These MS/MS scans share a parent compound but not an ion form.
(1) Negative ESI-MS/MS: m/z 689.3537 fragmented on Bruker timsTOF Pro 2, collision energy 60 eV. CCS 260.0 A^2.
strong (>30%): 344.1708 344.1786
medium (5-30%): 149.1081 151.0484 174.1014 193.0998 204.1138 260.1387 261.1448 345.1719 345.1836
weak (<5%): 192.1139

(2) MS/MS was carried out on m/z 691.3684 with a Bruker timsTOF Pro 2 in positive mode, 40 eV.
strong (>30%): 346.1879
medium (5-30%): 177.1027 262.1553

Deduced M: 345.1805 from 689.3537 as [2M-H]-; 345.1806 from 691.3684 as [2M+H]+.
Formula: C17H23N5O3
Fragments: from the [2M-H]- precursor, 344.1708 C17H22N5O3-, 204.1138 C11H14N3O-, 193.0998 C10H13N2O2-, 192.1139 C10H14N3O-, 149.1081 C9H13N2-
Smiles: n1c(C)noc1C1CC(O)CN1C(=O)c1cc(C2CCCCC2)n[nH]1
Name: (3S,5R)-1-(3-cyclohexyl-1H-pyrazole-5-carbonyl)-5-(3-methyl-1,2,4-oxadiazol-5-yl)pyrrolidin-3-ol
